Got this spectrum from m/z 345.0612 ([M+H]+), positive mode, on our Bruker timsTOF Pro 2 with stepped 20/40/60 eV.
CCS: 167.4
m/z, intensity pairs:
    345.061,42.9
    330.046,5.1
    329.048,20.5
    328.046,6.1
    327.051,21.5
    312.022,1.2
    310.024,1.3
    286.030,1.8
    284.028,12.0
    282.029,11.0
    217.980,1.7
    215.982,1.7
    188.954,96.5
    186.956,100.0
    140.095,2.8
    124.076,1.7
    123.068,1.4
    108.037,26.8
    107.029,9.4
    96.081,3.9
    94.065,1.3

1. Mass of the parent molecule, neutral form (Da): 344.0536
2. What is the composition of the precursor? C14H19BrFN2O2+
3. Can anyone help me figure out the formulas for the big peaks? 327.051 C14H17BrFN2O+, 282.029 C13H14BrFN+, 186.956 C7H5BrF+, 108.037 C7H5F+, 107.029 C7H4F+
4. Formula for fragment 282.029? C13H14BrFN+
5. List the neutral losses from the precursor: H2O (water) to 327.051
6. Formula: C14H18BrFN2O2
7. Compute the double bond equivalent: 6
8. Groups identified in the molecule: amide, alcohol, tertiary amine, benzene ring, piperidine, aryl fluoride, aryl bromide
9. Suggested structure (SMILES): O=C(N)CC1(O)CCCN(Cc2ccc(Br)cc2F)C1
10. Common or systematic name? 2-{1-[(4-bromo-2-fluorophenyl)methyl]-3-hydroxypiperidin-3-yl}acetamide
